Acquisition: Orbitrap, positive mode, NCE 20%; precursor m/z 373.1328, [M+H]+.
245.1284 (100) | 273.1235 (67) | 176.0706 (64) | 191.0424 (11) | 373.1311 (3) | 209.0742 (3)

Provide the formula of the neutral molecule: C18H20N4O3S. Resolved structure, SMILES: c1cc(C(=O)N2CCCC2C(=O)Nc2nccs2)ccc1CNC(C)=O.
